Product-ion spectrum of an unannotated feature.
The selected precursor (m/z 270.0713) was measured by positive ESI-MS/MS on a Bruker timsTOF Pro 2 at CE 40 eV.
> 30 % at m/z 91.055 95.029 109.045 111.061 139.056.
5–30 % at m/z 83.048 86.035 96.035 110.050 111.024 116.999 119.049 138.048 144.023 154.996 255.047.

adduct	[M+H]+
neutral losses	CH3 (a methyl radical) to 255.047
formula	C11H12FN3O2S
smiles	CS(=O)c1nncn1CCOc1ccc(F)cc1
